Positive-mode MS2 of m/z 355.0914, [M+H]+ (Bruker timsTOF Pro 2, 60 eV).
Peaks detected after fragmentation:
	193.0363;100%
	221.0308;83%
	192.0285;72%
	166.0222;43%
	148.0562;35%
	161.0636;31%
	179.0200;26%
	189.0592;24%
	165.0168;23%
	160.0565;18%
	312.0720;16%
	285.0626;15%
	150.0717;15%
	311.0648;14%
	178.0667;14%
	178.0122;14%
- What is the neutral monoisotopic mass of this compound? 354.0838
- Molecular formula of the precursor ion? C19H16FN2O2S+
- Formula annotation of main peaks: 193.0363 C10H8FNS+; 192.0285 C10H7FNS+; 148.0562 C9H7FN+
- Label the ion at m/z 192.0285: C10H7FNS+
- Fragment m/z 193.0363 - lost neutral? C9H8NO2
- Which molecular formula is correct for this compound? C19H15FN2O2S
- From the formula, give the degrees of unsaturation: 13
- Annotated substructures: lactam; methoxy; benzene ring; thiazole; aryl fluoride
- Any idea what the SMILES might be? COc1ccccc1-c1nc(-c2cc3c(cc2F)NC(=O)CC3)cs1
